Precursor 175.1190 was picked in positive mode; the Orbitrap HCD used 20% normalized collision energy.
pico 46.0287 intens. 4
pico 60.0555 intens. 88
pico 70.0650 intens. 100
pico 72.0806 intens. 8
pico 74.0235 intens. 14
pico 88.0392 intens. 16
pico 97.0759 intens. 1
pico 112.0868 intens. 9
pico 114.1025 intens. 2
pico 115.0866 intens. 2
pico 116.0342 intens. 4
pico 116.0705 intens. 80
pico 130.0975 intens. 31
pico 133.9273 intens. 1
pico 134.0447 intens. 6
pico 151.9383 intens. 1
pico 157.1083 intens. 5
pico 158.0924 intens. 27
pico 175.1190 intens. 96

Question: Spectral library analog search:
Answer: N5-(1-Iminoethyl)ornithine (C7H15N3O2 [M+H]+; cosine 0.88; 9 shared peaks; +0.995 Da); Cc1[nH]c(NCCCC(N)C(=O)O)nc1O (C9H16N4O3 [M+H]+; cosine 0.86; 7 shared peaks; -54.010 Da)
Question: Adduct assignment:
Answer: [M+H]+
Question: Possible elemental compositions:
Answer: C6H14N4O2 (+0.3 ppm)
Question: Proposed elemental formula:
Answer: C6H14N4O2
Question: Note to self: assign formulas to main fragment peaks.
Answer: 158.0924 C6H12N3O2+, 130.0975 C5H12N3O+, 116.0705 C5H10NO2+, 112.0868 C5H10N3+, 88.0392 C3H6NO2+, 74.0235 C2H4NO2+, 70.0650 C4H8N+, 60.0555 CH6N3+
Question: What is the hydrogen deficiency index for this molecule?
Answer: 2
Question: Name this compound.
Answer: Arginine
Question: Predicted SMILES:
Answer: NC(N)=NCCCC(N)C(=O)O
Question: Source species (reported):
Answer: Caenorhabditis elegans, Streptomyces clavuligerus, Pinus ponderosa, Phaseolus vulgaris and 20 more
